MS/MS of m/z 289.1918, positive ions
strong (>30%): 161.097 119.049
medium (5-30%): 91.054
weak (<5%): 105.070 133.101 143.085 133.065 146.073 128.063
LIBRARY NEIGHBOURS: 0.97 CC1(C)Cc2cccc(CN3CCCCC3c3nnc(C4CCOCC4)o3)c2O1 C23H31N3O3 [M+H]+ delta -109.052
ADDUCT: [M+H]+
FORMULA: C17H24N2O2
FRAGMENTS: 161.097 C11H13O+, 133.101 C10H13+, 119.049 C8H7O+, 105.070 C8H9+, 91.054 C7H7+
DIAGNOSTIC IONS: 91.054 = benzyl/tropylium
SMILES: c1ccc2c(c1CN1CCCC(C(N)=O)C1)OC(C)(C)C2
INSTRUMENT: Bruker timsTOF Pro 2
COLLISION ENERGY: 40 eV
CCS: 167.8
